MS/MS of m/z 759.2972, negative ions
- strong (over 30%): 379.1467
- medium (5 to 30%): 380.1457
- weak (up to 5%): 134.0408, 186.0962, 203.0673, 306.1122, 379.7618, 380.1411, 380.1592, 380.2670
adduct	[2M-H]-
formula	C22H21FN2O3
smiles	COC(=O)C1(c2ccccc2)CCN(C(=O)c2cc3c(F)cccc3[nH]2)CC1
instrument	Bruker timsTOF Pro 2
collision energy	stepped 20/40/60 eV
ccs	268.3
